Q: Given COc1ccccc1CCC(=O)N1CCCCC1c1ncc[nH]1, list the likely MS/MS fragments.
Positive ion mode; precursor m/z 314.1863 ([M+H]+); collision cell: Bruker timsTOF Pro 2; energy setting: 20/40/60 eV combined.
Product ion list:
Ion m/z | RelativeIntensity
--- | ---
69.046 | 33
84.082 | 100
91.055 | 33
121.066 | 33
135.081 | 8
135.092 | 22
152.119 | 96
314.187 | 87
Collision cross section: 169.0
